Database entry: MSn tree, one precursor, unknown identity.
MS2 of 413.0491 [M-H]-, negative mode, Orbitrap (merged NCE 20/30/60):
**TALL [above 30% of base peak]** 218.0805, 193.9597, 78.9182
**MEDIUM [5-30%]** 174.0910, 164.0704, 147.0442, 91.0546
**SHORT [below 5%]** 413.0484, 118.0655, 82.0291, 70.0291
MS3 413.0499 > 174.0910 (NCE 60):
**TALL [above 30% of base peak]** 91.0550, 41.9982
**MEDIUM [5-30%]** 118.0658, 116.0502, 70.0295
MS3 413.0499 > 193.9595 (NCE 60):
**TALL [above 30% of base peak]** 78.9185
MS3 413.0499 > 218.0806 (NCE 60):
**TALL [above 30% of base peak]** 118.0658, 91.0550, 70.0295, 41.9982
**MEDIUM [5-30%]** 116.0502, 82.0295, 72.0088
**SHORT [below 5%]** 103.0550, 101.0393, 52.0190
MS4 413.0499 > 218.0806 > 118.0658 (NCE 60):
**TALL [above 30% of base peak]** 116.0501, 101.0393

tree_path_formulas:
C20H18BrN2O3- -(C8H6BrN)-> C12H12NO3- -(C4H4O3)-> C8H8N-
Formula: C20H19BrN2O3
Smiles: O=C(CCn1ccc2cc(Br)ccc21)NC(Cc1ccccc1)C(=O)O
